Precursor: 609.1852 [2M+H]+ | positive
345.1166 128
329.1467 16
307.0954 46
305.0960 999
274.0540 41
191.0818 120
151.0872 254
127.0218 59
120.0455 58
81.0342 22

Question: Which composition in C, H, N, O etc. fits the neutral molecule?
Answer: C15H16N2O3S
Question: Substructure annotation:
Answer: amide; thioether; benzene ring; furan
Question: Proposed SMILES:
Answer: CNC(=O)c1ccc(NC(=O)CSc2ccoc2C)cc1
Question: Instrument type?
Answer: Bruker timsTOF Pro 2
Question: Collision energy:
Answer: 20/40/60 eV combined
Question: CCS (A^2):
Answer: 237.4
